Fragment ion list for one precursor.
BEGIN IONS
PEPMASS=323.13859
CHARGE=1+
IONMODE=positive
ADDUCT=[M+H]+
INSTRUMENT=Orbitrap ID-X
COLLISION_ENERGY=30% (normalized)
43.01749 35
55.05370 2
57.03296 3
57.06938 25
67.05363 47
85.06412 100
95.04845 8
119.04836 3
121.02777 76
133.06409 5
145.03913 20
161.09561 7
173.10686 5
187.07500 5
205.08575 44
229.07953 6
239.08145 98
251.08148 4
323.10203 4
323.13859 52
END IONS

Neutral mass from [M+H]+: 323.13859 - 1.0073 = 322.1313 Da.
Even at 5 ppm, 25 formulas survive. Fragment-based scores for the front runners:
C9H16F2N8O3 -0.1 ppm, 96%
C19H18N2O3 -1.3 ppm, 99%
C10H20FN6O3P -1.7 ppm, 95%
C16H19FN2O4 -4.9 ppm, 99%
Coverage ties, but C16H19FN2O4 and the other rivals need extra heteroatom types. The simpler C19H18N2O3 is right (-1.3 ppm; RDBE 12).
Here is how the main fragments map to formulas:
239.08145 C14H11N2O2+, loss of C5H8O
205.08575 C12H13O3+, loss of C7H6N2
121.02777 C7H5O2+, loss of C12H14N2O
85.06412 C5H9O+, loss of C14H10N2O2
67.05363 C5H7+, loss of C14H12N2O3
57.06938 C4H9+, loss of C15H10N2O3; butyl cation
43.01749 C2H3O+, loss of C17H16N2O2
Spectrum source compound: c1(NC(=O)c2ccc(OCC3CCCO3)cc2)ccccc1C#N, C19H18N2O3.
